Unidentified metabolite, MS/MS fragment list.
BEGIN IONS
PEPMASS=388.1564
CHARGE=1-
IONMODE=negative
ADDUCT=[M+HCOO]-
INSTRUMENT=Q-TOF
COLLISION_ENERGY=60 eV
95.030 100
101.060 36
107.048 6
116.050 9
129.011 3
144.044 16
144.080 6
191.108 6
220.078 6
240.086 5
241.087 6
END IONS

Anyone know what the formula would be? C20H22FNO3. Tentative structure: O=C(NCc1cccc(COC2CCOCC2)c1)c1ccc(F)cc1.
